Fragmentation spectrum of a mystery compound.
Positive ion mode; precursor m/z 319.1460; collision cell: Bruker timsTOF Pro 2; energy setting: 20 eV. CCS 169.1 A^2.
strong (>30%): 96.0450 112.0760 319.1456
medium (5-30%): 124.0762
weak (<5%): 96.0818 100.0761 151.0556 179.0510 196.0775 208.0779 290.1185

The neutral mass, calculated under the [M+H]+ assumption, is 319.1460 - 1.0073 = 318.1387 Da.
Against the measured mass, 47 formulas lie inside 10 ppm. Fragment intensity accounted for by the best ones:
C17H19FN2O3 +2.4 ppm, 100%
C13H18N8S +3.8 ppm, 100%
C20H18N2O2 +6.0 ppm, 100%
C10H16F2N8O2 +7.2 ppm, 100%
C15H19ClN6 +8.6 ppm, 100%
Same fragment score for C17H19FN2O3 and C13H18N8S; reported formula C17H19FN2O3 (error +2.4 ppm, RDBE 9).
So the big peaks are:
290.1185 C16H17FNO3+, loss of CH3N
179.0510 C10H8FO2+, loss of C7H12N2O
151.0556 C9H8FO+, loss of C8H12N2O2
124.0762 C7H10NO+, loss of C10H10FNO2
112.0760 C6H10NO+, loss of C11H10FNO2
Pieces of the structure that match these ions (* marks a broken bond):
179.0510 *C(=O)C1COc2ccc(F)cc2C1
151.0556 *C1COc2ccc(F)cc2C1
124.0762 *Cc1c(CC)noc1C
112.0760 *c1c(CC)noc1C
This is N-[(3-ethyl-5-methyl-1,2-oxazol-4-yl)methyl]-6-fluoro-3,4-dihydro-2H-1-benzopyran-3-carboxamide (C17H19FN2O3): CCc1noc(C)c1CNC(=O)C1COc2ccc(F)cc2C1
